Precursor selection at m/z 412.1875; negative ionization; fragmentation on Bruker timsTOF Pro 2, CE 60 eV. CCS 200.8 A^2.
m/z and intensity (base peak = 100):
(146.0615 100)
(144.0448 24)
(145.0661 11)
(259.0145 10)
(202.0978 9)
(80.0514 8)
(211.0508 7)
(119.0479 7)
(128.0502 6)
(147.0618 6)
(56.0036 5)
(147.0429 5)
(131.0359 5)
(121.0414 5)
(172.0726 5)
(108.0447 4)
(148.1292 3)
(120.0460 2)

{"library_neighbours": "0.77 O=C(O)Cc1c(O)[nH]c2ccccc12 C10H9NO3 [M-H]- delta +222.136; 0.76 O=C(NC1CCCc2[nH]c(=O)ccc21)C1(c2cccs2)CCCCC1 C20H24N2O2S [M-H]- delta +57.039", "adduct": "[M+HCOO]-", "formula": "C21H25N3O3", "fragments": "146.0615 C9H8NO-, 145.0661 C10H9O-, 144.0448 C9H6NO-", "name": "3-(2-methoxyphenyl)-N-[1-(pyridine-4-carbonyl)piperidin-4-yl]propanamide", "smiles": "c1cc(C(=O)N2CCC(NC(=O)CCc3ccccc3OC)CC2)ccn1"}
